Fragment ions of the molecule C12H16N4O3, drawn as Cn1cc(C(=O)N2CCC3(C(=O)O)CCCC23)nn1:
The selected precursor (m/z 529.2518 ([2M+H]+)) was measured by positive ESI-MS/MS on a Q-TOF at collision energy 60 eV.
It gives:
strong (>30%): 84.0452
medium (5-30%): 148.0770 122.0590 237.1252 99.0567 108.0805 163.1231 178.0861
